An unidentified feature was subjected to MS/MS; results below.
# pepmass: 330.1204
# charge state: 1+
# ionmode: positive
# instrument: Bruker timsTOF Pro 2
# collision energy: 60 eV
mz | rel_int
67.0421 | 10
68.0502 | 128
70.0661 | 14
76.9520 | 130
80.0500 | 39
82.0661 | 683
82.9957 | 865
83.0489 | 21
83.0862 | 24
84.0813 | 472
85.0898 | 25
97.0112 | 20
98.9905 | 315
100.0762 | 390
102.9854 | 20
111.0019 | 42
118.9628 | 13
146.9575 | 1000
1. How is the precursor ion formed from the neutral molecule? [M+H]+
2. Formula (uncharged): C15H23NO3S2
3. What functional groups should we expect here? sulfonamide, piperidine, thiophene
4. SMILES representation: O=S(=O)(c1ccsc1)N1CCC(OCC2CCCC2)CC1
5. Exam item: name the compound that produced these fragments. 4-(cyclopentylmethoxy)-1-(thiophene-3-sulfonyl)piperidine
